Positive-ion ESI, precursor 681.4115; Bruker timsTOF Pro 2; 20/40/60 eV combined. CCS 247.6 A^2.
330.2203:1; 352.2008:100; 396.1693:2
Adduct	[2M+Na]+
Formula	C19H27N3O2
